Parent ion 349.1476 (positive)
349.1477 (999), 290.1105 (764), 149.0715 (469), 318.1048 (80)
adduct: [M+H]+
candidate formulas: C17H18F2N4O2 (+1.6 ppm), C9H25FN6O3S2 (-3.0 ppm), C20H17FN4O (+4.8 ppm), C15H26ClN2O3P (+9.7 ppm); 74 CHNOPSFCl formulas within 10 ppm
formula: C17H18F2N4O2
fragments: 318.1048 C16H14F2N3O2+; 290.1105 C15H14F2N3O+; 149.0715 C8H9N2O+
rdbe: 10
smiles: CNC(=O)C(NC(=O)c1ccc(N(C)C)nc1)c1ccc(F)c(F)c1
instrument: Bruker timsTOF Pro 2
collision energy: 20 eV
ccs: 191.0
